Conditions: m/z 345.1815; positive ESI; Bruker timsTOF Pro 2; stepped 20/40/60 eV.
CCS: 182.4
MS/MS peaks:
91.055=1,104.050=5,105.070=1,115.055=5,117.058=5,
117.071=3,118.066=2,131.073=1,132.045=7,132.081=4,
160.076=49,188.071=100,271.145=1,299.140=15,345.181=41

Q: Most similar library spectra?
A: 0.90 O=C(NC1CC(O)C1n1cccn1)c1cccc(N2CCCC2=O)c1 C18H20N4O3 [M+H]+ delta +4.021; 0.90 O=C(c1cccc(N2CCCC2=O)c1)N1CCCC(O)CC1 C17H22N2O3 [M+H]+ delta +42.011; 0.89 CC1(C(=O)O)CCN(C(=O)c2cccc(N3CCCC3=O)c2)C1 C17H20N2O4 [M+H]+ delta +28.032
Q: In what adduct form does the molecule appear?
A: [M+H]+
Q: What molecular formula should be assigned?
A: C19H24N2O4
Q: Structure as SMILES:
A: O(CC)C(=O)C1CCCN(C(=O)c2cccc(N3CCCC3=O)c2)C1
